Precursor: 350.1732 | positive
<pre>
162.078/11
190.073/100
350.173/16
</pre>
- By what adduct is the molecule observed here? [M+H]+
- Neutral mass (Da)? 349.1651
- Which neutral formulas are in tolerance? C18H19N7O (+2.3 ppm), C9H26Cl2FN9 (-3.7 ppm), C23H21F2N (+4.9 ppm), C14H27ClF3NO3 (+7.9 ppm), C12H23F4N3O4 (+9.9 ppm); 49 CHNOPSFCl formulas within 10 ppm
- Which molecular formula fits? C18H19N7O
- Annotated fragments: 190.073 C8H8N5O+; 162.078 C7H8N5+
- What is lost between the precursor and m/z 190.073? C10H12N2
- Best-matching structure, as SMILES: CN(CC(=O)NCCc1c[nH]c2ccccc12)c1ncnc2nc[nH]c12
- Instrument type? Bruker timsTOF Pro 2
- Which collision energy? 20 eV
- Collision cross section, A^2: 176.3
